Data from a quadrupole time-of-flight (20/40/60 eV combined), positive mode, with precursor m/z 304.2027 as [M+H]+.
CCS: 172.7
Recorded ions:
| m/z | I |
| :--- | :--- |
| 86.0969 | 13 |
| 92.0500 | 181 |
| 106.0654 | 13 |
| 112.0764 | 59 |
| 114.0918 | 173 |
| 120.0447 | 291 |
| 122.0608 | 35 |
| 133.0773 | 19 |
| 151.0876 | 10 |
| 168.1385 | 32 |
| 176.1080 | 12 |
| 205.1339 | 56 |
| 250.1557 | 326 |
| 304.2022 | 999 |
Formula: C17H25N3O2
Smiles: C1(CN(CC2CC2)C(=O)c2ccc(C)nc2)CN(C)CCO1
Name: N-(cyclopropylmethyl)-6-methyl-N-[(4-methylmorpholin-2-yl)methyl]pyridine-3-carboxamide
